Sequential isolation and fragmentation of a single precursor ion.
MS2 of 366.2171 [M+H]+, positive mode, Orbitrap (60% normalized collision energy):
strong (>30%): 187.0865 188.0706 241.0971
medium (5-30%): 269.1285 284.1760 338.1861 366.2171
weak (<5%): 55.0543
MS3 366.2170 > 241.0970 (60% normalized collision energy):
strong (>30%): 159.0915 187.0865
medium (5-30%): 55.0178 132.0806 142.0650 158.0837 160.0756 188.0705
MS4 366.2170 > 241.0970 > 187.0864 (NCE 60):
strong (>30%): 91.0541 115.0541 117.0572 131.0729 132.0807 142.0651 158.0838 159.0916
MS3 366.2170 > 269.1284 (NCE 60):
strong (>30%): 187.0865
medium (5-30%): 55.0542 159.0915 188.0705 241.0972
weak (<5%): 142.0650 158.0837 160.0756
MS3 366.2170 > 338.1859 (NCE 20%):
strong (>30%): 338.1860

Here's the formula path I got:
C22H28N3O2+ -(C8H15N)-> C14H13N2O2+ -(C3H2O)-> C11H11N2O+
C22H28N3O2+ -(C6H11N)-> C16H17N2O2+
C22H28N3O2+ -(C2H4)-> C20H24N3O2+
Formula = C22H27N3O2
Smiles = Cc1ccc2c(C(=O)N3CCCCCC3)cc(NC(=O)C3CCC3)cc2n1
Name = N-[5-(AZEPANE-1-CARBONYL)-2-METHYLQUINOLIN-7-YL]CYCLOBUTANECARBOXAMIDE
